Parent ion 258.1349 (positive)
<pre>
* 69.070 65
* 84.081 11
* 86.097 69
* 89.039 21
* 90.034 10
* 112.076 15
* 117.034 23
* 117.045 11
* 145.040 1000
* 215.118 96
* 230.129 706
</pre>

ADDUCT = [M+H]+
FORMULA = C13H15N5O
SMILES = CC1CCCN1C(=O)c1ccc(-c2nn[nH]n2)cc1
INSTRUMENT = Orbitrap ID-X
COLLISION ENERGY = NCE 30
